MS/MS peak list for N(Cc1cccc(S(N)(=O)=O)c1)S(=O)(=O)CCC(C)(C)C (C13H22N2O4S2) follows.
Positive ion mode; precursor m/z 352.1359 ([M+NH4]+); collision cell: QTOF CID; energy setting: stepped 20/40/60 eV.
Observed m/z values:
77.040:35 91.055:146 152.019:40 170.027:999 318.083:632 335.110:708 352.136:198
CCS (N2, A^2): 188.7
